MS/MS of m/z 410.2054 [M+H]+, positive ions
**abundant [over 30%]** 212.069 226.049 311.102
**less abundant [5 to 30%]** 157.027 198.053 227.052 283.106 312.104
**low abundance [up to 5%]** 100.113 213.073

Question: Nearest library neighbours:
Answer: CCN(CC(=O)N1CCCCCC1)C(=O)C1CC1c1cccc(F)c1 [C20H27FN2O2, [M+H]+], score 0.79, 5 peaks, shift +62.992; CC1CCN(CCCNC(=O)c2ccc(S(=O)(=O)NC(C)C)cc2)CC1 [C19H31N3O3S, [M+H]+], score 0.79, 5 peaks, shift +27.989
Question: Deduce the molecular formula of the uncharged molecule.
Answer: C21H26F3N3O2
Question: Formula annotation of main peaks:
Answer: 311.102 C15H14F3N2O2+, 226.049 C11H7F3NO+, 198.053 C10H7F3N+
Question: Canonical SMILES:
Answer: CCN(CC(=O)N1CCCCCC1)C(=O)c1cc2cc(C(F)(F)F)ccc2n1C
Question: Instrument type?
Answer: Bruker timsTOF Pro 2
Question: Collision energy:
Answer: stepped 20/40/60 eV
Question: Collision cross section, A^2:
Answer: 201.5
